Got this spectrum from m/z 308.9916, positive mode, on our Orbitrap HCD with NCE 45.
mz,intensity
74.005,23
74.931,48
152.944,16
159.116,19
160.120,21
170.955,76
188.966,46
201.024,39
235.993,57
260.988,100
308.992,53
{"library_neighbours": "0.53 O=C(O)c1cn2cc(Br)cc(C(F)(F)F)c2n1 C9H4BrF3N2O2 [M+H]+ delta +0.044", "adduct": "[M+H]+", "formula": "C13H9ClN2OS2", "smiles": "CSc1nc2scc(-c3ccc(Cl)cc3)c2c(=O)[nH]1"}
